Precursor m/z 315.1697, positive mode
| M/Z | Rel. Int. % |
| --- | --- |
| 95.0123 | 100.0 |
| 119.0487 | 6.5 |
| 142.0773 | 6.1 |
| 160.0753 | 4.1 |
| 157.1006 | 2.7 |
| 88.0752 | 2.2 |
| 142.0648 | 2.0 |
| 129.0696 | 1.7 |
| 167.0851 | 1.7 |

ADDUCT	[M+H]+
CANDIDATE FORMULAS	C18H22N2O3 (-2.0 ppm), C13H22F4N2O2 (+2.2 ppm), C10H24ClFN6O2 (-2.9 ppm), C11H27FN4OS2 (+4.4 ppm); 17 CHNOPSFCl formulas within 5 ppm
FORMULA	C18H22N2O3
FRAGMENTS	160.0753 C10H10NO+; 142.0773 C11H10+; 95.0123 C5H3O2+
SMILES	Cc1ccc(C(CNC(=O)c2ccco2)N2CCOCC2)cc1
INSTRUMENT	Orbitrap ID-X
COLLISION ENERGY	NCE 60%
